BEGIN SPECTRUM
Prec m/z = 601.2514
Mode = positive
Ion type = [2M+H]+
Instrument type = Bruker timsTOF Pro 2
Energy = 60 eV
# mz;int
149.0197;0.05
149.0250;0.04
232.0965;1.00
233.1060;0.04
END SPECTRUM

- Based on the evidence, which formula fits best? C15H16N4O3
- Which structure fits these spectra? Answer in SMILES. O=C(O)c1cccc(C(=O)N2CCCC2Cn2cncn2)c1
